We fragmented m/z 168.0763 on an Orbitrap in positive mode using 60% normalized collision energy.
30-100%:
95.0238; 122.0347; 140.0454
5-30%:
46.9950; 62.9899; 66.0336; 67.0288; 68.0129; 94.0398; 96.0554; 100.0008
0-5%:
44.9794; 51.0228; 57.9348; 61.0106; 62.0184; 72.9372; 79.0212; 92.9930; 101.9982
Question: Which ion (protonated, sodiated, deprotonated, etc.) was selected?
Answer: [M+H]+
Question: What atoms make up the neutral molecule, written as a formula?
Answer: C7H9N3O2
Question: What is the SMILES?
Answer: N1CCCn2ncc(C(=O)O)c21
